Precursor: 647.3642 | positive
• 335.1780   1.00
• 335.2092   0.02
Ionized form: [2M+Na]+. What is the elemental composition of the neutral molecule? C16H28N2O2S. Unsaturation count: 4. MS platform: Bruker timsTOF Pro 2. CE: 60 eV. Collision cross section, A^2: 258.2.
